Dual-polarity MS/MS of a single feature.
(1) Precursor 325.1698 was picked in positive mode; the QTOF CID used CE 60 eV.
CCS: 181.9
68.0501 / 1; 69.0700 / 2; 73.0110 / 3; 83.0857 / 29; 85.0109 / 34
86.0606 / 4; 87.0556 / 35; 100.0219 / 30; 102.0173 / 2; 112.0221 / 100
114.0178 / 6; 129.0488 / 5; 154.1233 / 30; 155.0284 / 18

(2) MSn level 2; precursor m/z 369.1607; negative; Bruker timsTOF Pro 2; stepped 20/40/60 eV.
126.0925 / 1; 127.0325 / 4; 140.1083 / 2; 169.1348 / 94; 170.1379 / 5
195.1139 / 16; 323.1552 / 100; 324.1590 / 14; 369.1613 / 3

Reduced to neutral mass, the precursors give 324.1625 from 325.1698 as [M+H]+; 324.1625 from 369.1607 as [M+HCOO]-.
Formula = C15H24N4O2S
Fragments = from the [M+HCOO]- precursor, 323.1552 C15H23N4O2S-; 195.1139 C10H15N2O2-; 169.1348 C9H17N2O-; 127.0325 C5H7N2S-
Smiles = Cc1ncsc1CNC(=O)NCCNC(=O)CC1CCCC1
Name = 2-cyclopentyl-N-[2-({[(4-methyl-1,3-thiazol-5-yl)methyl]carbamoyl}amino)ethyl]acetamide
